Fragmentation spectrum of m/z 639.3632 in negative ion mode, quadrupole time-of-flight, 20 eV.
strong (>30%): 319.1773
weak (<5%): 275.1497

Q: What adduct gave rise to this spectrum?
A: [2M-H]-
Q: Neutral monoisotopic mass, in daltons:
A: 320.1848
Q: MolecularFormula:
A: C16H24N4O3
